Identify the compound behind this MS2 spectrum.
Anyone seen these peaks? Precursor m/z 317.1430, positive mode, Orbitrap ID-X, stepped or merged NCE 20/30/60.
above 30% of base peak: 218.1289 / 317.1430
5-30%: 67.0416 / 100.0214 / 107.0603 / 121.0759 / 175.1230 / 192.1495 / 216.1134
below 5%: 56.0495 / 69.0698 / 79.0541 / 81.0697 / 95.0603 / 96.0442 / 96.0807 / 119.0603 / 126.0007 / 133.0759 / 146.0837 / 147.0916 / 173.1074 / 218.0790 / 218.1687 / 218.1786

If [M+H]+ is correct, the neutral compound is 317.1430 - 1.0073 = 316.1357 Da.
5 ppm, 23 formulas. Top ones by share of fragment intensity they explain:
C16H20N4OS -0.2 ppm, 99%
C13H18F2N4O3 +3.2 ppm, 85%
C10H23Cl2FN6 +3.8 ppm, 61%
C13H21FN4O2S -3.8 ppm, 96%
C16H20N4OS is favoured by the fragmentation data (-0.2 ppm; RDBE 9).
Proposed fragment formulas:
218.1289 C12H16N3O+, loss of C4H5NS
192.1495 C11H18N3+, loss of C5H3NOS
175.1230 C11H15N2+, loss of C5H6N2OS
107.0603 C6H7N2+, loss of C10H14N2OS
100.0214 C4H6NS+, loss of C12H15N3O
Give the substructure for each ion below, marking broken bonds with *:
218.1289 *C(=O)NCC1CCN(c2ccccn2)CC1
192.1495 *NCC1CCN(c2ccccn2)CC1
175.1230 *CC1CCN(c2ccccn2)CC1
100.0214 *Nc1cccs1
In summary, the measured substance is O=C(NCC1CCN(c2ccccn2)CC1)Nc1cccs1, of composition C16H20N4OS.
